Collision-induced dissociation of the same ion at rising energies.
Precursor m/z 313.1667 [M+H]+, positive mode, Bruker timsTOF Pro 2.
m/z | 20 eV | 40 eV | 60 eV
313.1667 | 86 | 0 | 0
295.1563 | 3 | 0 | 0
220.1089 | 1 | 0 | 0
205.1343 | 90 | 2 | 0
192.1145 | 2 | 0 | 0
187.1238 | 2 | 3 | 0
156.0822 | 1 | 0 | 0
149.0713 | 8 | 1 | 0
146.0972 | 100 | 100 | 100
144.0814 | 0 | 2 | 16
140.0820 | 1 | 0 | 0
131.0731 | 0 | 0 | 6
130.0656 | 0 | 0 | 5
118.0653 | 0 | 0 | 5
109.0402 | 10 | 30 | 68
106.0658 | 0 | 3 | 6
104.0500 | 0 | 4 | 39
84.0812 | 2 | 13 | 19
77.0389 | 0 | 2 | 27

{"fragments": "205.1343 C12H17N2O+, 146.0972 C10H12N+, 144.0814 C10H10N+, 109.0402 C5H5N2O+, 104.0500 C7H6N+, 84.0812 C5H10N+, 77.0389 C6H5+", "formula": "C17H20N4O2", "smiles": "C1(N(C)C(=O)c2cc(C)n[nH]2)CCCN(c2ccccc2)C1=O"}
